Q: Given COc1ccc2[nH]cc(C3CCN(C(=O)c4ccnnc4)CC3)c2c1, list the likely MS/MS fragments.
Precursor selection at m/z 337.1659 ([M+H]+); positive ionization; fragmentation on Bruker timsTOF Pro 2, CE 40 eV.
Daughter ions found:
mz = [79.029, 81.045, 82.028, 82.065, 95.061, 107.024, 109.040, 133.053, 136.051, 136.076, 137.071, 148.076, 155.073, 160.075, 173.083, 174.091, 186.091, 190.098, 200.106, 212.107];
rel = [9, 37, 14, 17, 7, 88, 100, 12, 23, 8, 10, 27, 9, 23, 7, 74, 20, 27, 7, 7];
annotation = ["C4H3N2+", "C4H5N2+", "C4H4NO+", "C5H8N+", "", "C5H3N2O+", "C5H5N2O+", "", "C6H6N3O+", "", "", "C9H10NO+", "C11H9N+", "C10H10NO+", "", "C11H12NO+", "C12H12NO+", "C10H12N3O+", "C13H14NO+", "C14H14NO+"]
Ion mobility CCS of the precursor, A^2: 174.8
